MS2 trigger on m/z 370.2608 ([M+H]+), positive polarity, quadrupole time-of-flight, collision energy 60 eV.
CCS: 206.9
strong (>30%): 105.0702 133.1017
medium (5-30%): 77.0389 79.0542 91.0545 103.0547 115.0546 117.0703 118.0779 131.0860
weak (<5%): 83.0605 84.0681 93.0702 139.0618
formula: C21H31N5O
smiles: CC(C)c1ccc(CN2CCN(C(=O)c3ncn(C(C)(C)C)n3)CC2)cc1
